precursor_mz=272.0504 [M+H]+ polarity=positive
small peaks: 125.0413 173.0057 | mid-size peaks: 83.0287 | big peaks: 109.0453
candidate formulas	C10H10FN3O3S (+1.6 ppm), C13H9N3O2S (+5.8 ppm), C10H10F5NS (-8.4 ppm); 35 CHNOPSFCl formulas within 10 ppm
formula	C10H10FN3O3S
precursor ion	C10H11FN3O3S+
fragments	109.0453 C7H6F+
rdbe	7
smiles	O=S(=O)(Nc1nonc1C)c1ccc(F)cc1C
name	4-fluoro-2-methyl-N-(4-methyl-1,2,5-oxadiazol-3-yl)benzene-1-sulfonamide
instrument	Bruker timsTOF Pro 2
collision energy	40 eV
ccs	154.0
